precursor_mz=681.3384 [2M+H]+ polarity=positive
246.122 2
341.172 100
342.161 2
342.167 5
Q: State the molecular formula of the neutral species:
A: C17H20N6O2
Q: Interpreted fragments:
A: 341.172 C17H21N6O2+
Q: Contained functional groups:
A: amide; pyridine; piperidine
Q: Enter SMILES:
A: CNC(=O)c1ccc(C(=O)N2CCC(Nc3cccnn3)CC2)cn1
Q: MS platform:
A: Bruker timsTOF Pro 2
Q: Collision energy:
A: 40 eV
Q: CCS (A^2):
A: 250.9
